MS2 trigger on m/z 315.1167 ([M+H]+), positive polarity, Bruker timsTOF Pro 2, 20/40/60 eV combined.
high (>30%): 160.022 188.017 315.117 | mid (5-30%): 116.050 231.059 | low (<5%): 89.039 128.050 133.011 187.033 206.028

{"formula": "C17H18N2O2S", "groups": "amide; benzene ring; morpholine; thiazole", "smiles": "O=C(c1csc(-c2ccccc2)n1)N1CCOC2CCCC21"}
